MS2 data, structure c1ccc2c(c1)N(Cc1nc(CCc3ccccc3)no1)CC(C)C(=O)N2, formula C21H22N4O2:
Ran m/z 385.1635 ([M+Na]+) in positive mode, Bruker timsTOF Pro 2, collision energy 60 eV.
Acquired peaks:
strong (>30%): 133.0763
medium (5-30%): 160.0634 119.0600 116.0475 94.0603 92.0491
weak (<5%): 285.1186 201.1247 193.1564 161.0842 132.0655
